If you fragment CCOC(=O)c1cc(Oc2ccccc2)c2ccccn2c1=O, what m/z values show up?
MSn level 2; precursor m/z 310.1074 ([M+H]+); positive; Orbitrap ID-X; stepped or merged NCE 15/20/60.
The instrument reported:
mass	96.0443	124.0393	180.0811	182.0602	207.0683	208.0760	236.0710	264.0654	282.0764	310.1073
Relative	239	74	204	126	23	291	25	1000	77	90
